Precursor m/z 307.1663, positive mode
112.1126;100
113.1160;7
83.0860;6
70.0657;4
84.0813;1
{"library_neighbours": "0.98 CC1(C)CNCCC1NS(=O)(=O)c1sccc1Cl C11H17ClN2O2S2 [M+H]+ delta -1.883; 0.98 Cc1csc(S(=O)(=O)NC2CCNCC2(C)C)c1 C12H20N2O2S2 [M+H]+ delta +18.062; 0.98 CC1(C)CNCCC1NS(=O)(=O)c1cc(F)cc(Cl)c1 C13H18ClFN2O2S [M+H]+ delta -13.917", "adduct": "[M+H]+", "formula": "C16H22N2O4", "fragments": "112.1126 C7H14N+, 83.0860 C6H11+, 70.0657 C4H8N+", "smiles": "CC1(C)CCN(CC(=O)N2CCc3occc3C2C(=O)O)C1", "name": "5-[2-(3,3-dimethylpyrrolidin-1-yl)acetyl]-4H,5H,6H,7H-furo[3,2-c]pyridine-4-carboxylic acid", "instrument": "Bruker timsTOF Pro 2", "collision_energy": "60 eV", "ccs": "174.4"}
